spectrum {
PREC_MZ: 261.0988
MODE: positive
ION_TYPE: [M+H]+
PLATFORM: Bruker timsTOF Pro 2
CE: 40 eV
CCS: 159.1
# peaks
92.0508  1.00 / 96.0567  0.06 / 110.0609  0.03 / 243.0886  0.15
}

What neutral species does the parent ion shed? H2O (water) to 243.0886. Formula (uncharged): C12H12N4O3. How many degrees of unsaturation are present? 9. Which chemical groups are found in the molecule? carboxylic acid; amide; pyridine; pyrazole. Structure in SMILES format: Cc1cccc(C(=O)Nc2ccn(CC(=O)O)n2)n1.
